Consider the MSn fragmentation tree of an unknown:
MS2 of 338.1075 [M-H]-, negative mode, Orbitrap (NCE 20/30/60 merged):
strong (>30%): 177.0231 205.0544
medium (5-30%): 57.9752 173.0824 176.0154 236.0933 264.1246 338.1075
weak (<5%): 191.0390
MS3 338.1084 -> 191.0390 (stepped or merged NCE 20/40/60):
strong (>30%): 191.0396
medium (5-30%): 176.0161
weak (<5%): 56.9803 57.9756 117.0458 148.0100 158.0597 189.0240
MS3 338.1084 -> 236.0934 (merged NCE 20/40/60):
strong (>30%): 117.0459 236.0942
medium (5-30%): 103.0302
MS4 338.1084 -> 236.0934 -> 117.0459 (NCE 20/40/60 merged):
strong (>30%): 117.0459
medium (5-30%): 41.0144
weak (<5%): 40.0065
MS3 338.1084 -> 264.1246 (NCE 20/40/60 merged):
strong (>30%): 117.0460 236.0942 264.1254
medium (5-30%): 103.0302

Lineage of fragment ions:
C17H16N5OS- -(C9H9NO)-> C8H7N4S-
{"formula": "C17H17N5OS", "smiles": "CCn1c(SCC(=O)Nc2ccccc2)nnc1-c1cccnc1"}
